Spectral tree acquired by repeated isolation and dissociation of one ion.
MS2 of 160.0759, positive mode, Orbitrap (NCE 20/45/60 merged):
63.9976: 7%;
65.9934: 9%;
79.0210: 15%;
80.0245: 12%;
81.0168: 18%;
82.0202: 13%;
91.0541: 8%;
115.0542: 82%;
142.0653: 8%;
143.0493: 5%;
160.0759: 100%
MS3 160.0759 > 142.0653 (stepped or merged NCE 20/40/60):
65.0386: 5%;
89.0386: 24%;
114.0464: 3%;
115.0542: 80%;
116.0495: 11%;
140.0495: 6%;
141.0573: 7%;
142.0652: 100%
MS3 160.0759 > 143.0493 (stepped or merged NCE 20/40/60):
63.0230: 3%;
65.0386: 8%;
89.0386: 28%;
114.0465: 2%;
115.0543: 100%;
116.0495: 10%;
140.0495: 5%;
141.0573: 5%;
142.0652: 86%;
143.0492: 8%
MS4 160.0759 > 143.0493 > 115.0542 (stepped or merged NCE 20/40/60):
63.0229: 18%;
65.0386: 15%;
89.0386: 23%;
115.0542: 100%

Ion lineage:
C10H10NO+ -(H2O)-> C10H8N+
C10H10NO+ -(H3N)-> C10H7O+ -(CO)-> C9H7+
1. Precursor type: [M+H]+
2. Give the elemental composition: C10H9NO
3. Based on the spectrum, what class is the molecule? Benzenoids > Indanes > Indanones
4. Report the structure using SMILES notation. NC=C1Cc2ccccc2C1=O
5. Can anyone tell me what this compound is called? Drinidene
